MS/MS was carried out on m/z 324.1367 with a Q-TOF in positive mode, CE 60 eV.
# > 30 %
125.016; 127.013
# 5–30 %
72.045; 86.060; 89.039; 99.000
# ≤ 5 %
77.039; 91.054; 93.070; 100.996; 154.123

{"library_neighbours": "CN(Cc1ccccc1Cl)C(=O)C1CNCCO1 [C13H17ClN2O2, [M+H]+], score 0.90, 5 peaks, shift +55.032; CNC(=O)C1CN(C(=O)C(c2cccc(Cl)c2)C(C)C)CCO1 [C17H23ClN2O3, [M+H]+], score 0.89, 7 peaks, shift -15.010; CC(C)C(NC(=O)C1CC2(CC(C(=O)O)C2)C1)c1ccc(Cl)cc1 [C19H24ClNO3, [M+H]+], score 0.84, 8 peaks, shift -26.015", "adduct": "[M+H]+", "neutral_mass": "323.1288", "candidate_formulas": "C17H22ClNO3 (+1.9 ppm), C12H23Cl2N5O (+4.5 ppm), C12H22ClF4NO2 (+5.9 ppm), C12H19F6NO2 (-8.0 ppm); 42 CHNOPSFCl formulas within 10 ppm", "formula": "C17H22ClNO3", "fragments": "125.016 C7H6Cl+; 89.039 C7H5+; 86.060 C4H8NO+", "diagnostic_ions": "125.016 = chlorobenzyl, 91.054 = benzyl/tropylium, 77.039 = phenyl", "smiles": "C(C(=O)N1CCOCC1C1CCCC1O)c1cccc(Cl)c1"}
